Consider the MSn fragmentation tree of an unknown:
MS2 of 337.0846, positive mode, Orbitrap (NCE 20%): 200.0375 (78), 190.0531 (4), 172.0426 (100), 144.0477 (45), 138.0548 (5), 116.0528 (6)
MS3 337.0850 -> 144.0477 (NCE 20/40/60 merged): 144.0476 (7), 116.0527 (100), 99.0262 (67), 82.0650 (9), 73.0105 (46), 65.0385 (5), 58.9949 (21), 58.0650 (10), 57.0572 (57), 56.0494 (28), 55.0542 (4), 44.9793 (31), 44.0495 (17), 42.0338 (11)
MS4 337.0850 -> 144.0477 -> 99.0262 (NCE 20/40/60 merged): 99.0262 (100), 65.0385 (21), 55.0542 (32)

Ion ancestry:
C15H17N2O5S+ -(C9H7NO4)-> C6H10NOS+ -(CH3NO)-> C5H7S+
Question: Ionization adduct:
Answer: [M+H]+
Question: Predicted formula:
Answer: C15H16N2O5S
Question: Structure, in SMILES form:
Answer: CC1SC(C)C(=O)N(CC(=O)Nc2ccc3c(c2)OCO3)C1=O
